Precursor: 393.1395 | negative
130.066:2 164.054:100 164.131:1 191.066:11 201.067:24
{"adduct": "[M-H]-", "neutral_mass": "394.1463", "candidate_formulas": "C21H22N4O2S (+1.1 ppm), C18H20F6N2O (-3.1 ppm), C12H23ClN8O5 (-3.1 ppm), C14H25F3O9 (+4.3 ppm); 143 CHNOPSFCl formulas within 10 ppm", "formula": "C21H22N4O2S", "smiles": "N#Cc1c(NC(=O)CN2c3ccccc3CC2C(N)=O)sc2c1CCCCC2", "instrument": "Bruker timsTOF Pro 2", "collision_energy": "40 eV", "ccs": "198.4"}
